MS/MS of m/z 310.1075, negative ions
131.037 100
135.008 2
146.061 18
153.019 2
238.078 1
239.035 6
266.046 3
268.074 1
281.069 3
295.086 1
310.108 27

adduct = [M-H]-
formula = C18H17NO4
fragments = 146.061 C9H8NO-; 131.037 C8H5NO-
smiles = CCOc1ccc(-c2oncc2-c2ccc(OC)cc2)c(O)c1
instrument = Orbitrap ID-X
collision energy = NCE 30
